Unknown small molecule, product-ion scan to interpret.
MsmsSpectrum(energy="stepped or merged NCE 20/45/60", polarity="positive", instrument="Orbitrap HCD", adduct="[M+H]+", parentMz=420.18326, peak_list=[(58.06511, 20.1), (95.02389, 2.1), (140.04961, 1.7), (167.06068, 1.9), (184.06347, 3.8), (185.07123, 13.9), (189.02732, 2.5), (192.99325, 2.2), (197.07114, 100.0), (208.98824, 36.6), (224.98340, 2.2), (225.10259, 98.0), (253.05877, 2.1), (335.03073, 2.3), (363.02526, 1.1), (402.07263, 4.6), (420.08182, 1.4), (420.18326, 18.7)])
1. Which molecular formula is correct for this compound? C25H26ClN3O
2. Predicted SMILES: O=c1c2cccn2c2ccccc2n1CCCN1CCC(c2ccc(Cl)cc2)CC1
